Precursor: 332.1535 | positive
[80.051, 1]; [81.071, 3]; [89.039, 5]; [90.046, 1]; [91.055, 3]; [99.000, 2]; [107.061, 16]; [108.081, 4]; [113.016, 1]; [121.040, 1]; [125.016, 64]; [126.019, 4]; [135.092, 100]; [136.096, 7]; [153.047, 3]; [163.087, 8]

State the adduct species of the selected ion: [M+H]+. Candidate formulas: C15H25NO5S (+2.7 ppm), C18H22ClN3O (+3.3 ppm), C12H24ClF2N3O3 (-3.6 ppm), C13H22FN5O2S (-4.8 ppm); 42 CHNOPSFCl formulas within 10 ppm. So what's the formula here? C18H22ClN3O. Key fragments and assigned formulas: 135.092 C8H11N2+; 125.016 C7H6Cl+; 107.061 C6H7N2+. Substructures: amide; benzene ring; pyrazole; aryl chloride. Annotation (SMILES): CC(C)(NC(=O)Cc1n[nH]c2c1CCCC2)c1cccc(Cl)c1. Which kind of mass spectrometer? Bruker timsTOF Pro 2. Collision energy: 60 eV. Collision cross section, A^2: 185.7.
